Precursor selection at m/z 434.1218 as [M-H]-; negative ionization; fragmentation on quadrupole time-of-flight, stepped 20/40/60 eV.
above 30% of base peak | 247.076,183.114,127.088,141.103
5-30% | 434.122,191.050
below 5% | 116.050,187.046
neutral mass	435.1286
precursor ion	C20H24N3O4S2-
fragments	247.076 C9H15N2O4S-; 183.114 C9H15N2O2-; 141.103 C7H13N2O-; 127.088 C6H11N2O-
formula	C20H25N3O4S2
rdbe	10
groups	amide, benzene ring, piperazine, thiazole
smiles	CC(=O)N1CCN(C(=O)C(C)S(=O)(=O)Cc2csc(Cc3ccccc3)n2)CC1
